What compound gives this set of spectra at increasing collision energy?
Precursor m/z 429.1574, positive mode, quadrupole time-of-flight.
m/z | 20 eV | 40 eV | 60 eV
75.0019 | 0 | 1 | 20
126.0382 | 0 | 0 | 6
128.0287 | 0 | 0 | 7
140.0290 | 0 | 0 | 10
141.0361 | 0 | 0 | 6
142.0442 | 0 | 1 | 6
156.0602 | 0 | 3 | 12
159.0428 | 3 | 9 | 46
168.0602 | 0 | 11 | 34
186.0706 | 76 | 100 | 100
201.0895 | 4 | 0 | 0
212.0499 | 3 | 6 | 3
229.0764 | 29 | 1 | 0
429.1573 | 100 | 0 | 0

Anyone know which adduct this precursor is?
[M+H]+
What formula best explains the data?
C19H23F3N4O2S
Identified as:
3-[5-(oxan-4-yl)-1,3,4-thiadiazol-2-yl]-1-{1-[3-(trifluoromethyl)phenyl]butyl}urea
Report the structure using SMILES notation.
CCCC(NC(=O)Nc1nnc(C2CCOCC2)s1)c1cccc(C(F)(F)F)c1
